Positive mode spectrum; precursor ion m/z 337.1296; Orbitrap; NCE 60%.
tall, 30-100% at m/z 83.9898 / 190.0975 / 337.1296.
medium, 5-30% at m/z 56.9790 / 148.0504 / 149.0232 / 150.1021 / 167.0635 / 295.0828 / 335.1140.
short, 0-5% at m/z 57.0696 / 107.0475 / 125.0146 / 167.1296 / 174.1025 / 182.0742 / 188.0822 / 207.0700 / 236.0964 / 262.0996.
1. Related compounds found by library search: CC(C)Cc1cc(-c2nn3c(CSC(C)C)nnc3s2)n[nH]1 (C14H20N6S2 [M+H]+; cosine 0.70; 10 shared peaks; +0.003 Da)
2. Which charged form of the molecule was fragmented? [M+H]+
3. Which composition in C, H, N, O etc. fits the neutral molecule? C18H16N4O3
4. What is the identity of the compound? 4-[5-(2H-1,3-BENZODIOXOL-5-YL)-1,2,4-OXADIAZOL-3-YL]-2-(PYRROLIDIN-1-YL)PYRIDINE
5. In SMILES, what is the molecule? c1cc(-c2noc(-c3ccc4c(c3)OCO4)n2)cc(N2CCCC2)n1
